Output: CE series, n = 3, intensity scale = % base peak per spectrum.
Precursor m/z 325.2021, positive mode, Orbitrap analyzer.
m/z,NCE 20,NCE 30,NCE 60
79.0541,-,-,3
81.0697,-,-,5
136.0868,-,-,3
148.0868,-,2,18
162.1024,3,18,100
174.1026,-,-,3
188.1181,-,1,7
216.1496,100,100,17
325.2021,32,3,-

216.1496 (C13H18N3+) is most intense at low collision energy but is overtaken by 162.1024 (C9H12N3+) at high collision energy.
Question: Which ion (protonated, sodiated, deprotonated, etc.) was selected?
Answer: [M+H]+
Question: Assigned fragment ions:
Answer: 216.1496 C13H18N3+; 162.1024 C9H12N3+; 148.0868 C8H10N3+
Question: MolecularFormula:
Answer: C19H24N4O
Question: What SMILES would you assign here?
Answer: Cc1cccc(OCC2CCCN(c3cc(C4CC4)ncn3)C2)n1
